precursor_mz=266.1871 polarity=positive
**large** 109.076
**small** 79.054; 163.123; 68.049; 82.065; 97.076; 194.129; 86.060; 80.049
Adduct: [M+H]+
Neutral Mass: 265.1790
Candidate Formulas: C14H23N3O2 (+3.0 ppm), C12H28NO3P (-3.2 ppm), C13H28ClNO2 (-3.9 ppm); 8 CHNOPSFCl formulas within 10 ppm
Formula: C14H23N3O2
Precursor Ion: C14H24N3O2+
Fragments: 109.076 C6H9N2+; 79.054 C6H7+
Name: 2-(3,5-dimethyl-1H-pyrazol-1-yl)-1-(2,5,5-trimethylmorpholin-4-yl)ethan-1-one
Smiles: Cc1cc(C)n(CC(=O)N2CC(C)OCC2(C)C)n1
Instrument: Bruker timsTOF Pro 2
Collision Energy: 40 eV
Ccs: 165.9
